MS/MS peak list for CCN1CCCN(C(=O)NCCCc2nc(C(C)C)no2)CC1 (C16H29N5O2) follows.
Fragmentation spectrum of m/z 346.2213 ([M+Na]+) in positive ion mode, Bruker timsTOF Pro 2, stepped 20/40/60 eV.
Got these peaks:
mz,intensity,formula
70.066,3,C4H8N+
128.103,2,
147.054,2,
151.122,51,C7H16N2Na+
152.119,2,C8H14N3+
176.044,3,C6H7N3NaO2+
218.091,57,C11H12N3O2+
224.072,3,
346.223,100,C16H29N5NaO2+
